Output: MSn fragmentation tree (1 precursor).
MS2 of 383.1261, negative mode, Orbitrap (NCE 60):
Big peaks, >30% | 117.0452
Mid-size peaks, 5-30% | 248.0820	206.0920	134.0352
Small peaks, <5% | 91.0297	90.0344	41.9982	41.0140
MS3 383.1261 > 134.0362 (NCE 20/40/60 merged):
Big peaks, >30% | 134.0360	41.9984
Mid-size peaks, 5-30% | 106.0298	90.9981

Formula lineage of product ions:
C21H15N6O2- -(C15H11N3O)-> C6H4N3O-
Ion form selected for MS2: [M-H]-. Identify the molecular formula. C21H16N6O2. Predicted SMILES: O=C(Nc1cccc(Cn2nc3ccccn3c2=O)c1)c1ccc2cncn2c1.
